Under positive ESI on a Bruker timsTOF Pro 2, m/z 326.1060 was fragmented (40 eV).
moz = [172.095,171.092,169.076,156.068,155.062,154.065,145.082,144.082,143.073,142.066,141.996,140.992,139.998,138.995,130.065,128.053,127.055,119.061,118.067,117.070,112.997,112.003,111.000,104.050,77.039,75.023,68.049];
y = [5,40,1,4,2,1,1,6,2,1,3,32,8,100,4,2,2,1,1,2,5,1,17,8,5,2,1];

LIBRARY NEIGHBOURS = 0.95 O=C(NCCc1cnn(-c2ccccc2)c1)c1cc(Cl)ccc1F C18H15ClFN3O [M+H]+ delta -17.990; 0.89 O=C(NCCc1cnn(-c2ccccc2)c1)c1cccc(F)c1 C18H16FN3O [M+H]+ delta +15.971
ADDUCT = [M+H]+
FORMULA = C18H16ClN3O
SMILES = O=C(NCCc1cnn(-c2ccccc2)c1)c1ccccc1Cl
